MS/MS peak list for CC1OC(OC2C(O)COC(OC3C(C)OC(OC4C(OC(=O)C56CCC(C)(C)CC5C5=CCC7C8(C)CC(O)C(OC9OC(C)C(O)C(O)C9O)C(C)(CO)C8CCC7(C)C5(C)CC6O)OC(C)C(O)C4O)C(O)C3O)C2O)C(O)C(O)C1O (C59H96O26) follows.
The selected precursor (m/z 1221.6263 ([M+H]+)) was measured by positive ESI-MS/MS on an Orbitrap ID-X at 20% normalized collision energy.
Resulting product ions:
mz=111.0438 int=508
mz=129.0544 int=262
mz=239.0916 int=728
mz=257.1019 int=358
mz=275.1128 int=239
mz=293.1235 int=1000
mz=469.3312 int=351
mz=487.3420 int=606
